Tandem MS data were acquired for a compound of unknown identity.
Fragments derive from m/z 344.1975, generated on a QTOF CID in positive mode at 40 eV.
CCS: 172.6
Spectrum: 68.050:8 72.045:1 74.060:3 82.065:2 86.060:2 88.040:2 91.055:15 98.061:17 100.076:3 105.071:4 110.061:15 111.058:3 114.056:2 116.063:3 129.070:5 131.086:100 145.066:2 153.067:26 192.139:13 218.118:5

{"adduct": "[M+H]+", "neutral_mass": "343.1896", "precursor_ion": "C19H26N3O3+", "formula": "C19H25N3O3", "rdbe": "9", "smiles": "Cc1noc(C)c1CNC(=O)N1CCOC(CCc2ccccc2)C1", "name": "N-[(3,5-dimethyl-1,2-oxazol-4-yl)methyl]-2-(2-phenylethyl)morpholine-4-carboxamide"}
